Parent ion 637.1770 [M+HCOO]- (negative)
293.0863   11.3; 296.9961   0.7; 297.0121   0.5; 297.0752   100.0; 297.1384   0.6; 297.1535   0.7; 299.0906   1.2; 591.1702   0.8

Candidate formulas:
C28H32O14 (-0.7 ppm), C17H28F4N10O7S (-1.9 ppm), C17H38Cl2N4O14 (+4.5 ppm); 419 CHNOPSFCl formulas within 5 ppm
Formula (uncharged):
C28H32O14
From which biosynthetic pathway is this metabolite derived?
Shikimates and Phenylpropanoids; Isoflavonoids
Proposed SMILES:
COc1ccc(-c2coc3cc(OC4OC(COC5OCC(O)(CO)C5O)C(O)C(O)C4O)c(OC)cc3c2=O)cc1
Known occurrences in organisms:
Glycosmis pentaphylla
Instrument:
Orbitrap ID-X
Which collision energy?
NCE 15
